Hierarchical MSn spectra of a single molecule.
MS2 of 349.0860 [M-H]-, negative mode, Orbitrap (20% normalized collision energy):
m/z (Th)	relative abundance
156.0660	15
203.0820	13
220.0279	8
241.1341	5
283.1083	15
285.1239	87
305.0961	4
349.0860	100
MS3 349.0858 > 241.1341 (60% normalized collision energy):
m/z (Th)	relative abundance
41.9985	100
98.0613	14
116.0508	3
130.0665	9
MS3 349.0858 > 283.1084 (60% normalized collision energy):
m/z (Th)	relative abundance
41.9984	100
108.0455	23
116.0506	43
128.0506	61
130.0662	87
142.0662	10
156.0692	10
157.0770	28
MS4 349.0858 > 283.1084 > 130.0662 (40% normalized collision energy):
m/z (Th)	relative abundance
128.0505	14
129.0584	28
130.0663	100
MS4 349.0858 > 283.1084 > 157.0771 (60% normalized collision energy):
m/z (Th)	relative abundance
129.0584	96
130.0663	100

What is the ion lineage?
C16H17N2O5S- -(CO4S)-> C15H17N2O-
C16H17N2O5S- -(H2O2S)-> C16H15N2O3- -(C7H7NO3)-> C9H8N-
C16H17N2O5S- -(H2O2S)-> C16H15N2O3- -(C6H6O3)-> C10H9N2-
1. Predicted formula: C16H18N2O5S
2. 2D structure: O=C(NC(Cc1c[nH]c2ccccc12)C(=O)O)C1CCS(=O)(=O)C1
